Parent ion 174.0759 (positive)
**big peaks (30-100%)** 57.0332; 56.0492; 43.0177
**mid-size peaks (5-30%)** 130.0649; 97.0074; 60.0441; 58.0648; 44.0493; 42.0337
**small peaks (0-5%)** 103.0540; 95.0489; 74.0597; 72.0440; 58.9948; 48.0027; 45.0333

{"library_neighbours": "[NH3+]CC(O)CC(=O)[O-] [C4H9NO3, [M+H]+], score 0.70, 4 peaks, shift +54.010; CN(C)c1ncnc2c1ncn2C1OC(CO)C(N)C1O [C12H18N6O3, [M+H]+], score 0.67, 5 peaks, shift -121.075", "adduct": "[M+H]+", "candidate_formulas": "C7H11NO4 (-1.1 ppm)", "formula": "C7H11NO4", "fragments": "57.0332 C3H5O+; 56.0492 C3H6N+; 43.0177 C2H3O+", "groups": "carboxylic acid; amide", "smiles": "CC(=O)N1CC(OCC(=O)O)C1", "instrument": "Orbitrap ID-X", "collision_energy": "NCE 60"}
